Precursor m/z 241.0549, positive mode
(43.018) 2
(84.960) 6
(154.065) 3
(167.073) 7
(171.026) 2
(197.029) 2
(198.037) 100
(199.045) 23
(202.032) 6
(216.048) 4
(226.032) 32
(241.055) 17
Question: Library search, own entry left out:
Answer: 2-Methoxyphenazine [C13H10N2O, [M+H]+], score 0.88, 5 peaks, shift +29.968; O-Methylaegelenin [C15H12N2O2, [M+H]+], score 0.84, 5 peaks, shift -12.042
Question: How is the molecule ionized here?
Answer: [M]+
Question: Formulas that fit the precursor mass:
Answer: C6H15N3O3S2 (-0.1 ppm), C9H11F4NS (+2.6 ppm), C14H11NOS (-2.8 ppm), C8H10F3NO4 (-3.1 ppm), C6H13ClFN5S (-4.0 ppm); 8 CHNOPSFCl formulas within 5 ppm
Question: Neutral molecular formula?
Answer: C14H11NOS
Question: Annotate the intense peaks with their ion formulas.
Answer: 226.032 C13H8NOS+, 199.045 C12H9NS+, 198.037 C12H8NS+
Question: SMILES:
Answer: CC(=O)c1ccc2c(c1)Nc1ccccc1S2
Question: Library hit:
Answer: 2-Acetylphenothiazine
Question: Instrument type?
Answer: Orbitrap ID-X
Question: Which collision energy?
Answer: 45% (normalized)
